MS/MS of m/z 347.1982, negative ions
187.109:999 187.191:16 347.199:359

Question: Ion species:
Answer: [M-H]-
Question: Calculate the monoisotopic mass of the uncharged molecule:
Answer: 348.2049
Question: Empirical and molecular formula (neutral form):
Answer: C19H28N2O4
Question: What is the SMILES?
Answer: Cc1cc(C)c(CC(=O)N2CCOC(CN(C)CC(=O)O)C2)c(C)c1
Question: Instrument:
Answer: Bruker timsTOF Pro 2
Question: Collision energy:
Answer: 20 eV
Question: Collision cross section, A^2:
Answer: 189.9
